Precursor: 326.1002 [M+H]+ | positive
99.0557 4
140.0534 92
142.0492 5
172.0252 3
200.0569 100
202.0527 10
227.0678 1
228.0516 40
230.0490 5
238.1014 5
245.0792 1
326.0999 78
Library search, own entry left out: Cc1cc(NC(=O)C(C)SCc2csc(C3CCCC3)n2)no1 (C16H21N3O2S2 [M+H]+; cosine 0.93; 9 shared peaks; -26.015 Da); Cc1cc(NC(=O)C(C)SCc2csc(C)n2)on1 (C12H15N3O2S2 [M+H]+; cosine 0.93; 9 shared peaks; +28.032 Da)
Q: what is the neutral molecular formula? C14H19N3O2S2
Any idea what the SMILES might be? Cc1cc(NC(=O)C(C)SCc2csc(C(C)C)n2)on1
Which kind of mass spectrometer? Bruker timsTOF Pro 2
CE: 20 eV
Collision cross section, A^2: 171.5
